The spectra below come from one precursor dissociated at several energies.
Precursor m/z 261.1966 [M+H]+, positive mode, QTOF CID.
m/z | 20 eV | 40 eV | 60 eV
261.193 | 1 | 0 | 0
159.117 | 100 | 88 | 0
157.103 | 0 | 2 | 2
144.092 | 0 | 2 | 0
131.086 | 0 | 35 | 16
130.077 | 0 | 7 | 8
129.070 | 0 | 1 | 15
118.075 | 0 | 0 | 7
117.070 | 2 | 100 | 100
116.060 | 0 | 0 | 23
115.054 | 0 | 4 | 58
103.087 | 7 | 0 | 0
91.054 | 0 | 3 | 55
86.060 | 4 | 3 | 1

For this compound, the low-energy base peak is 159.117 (C12H15+) and the high-energy base peak is 117.070 (C9H9+).
Molecular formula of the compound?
C16H24N2O
Structure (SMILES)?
CC(CN)C(=O)NC(C)c1ccc2c(c1)CCCC2
Compound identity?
(2R)-3-amino-2-methyl-N-[(1R)-1-(5,6,7,8-tetrahydronaphthalen-2-yl)ethyl]propanamide
